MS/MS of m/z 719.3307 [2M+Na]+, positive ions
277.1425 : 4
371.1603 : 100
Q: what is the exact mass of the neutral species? 348.1699
Formula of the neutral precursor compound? C19H20N6O
Peak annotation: 371.1603 C19H20N6NaO+, 277.1425 C15H18N4Na+
Annotation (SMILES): O=C(c1cc[nH]n1)N1CCCN(c2ccc(-c3ccccc3)nn2)CC1
Instrument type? Bruker timsTOF Pro 2
Energy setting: 40 eV
CCS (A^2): 249.1
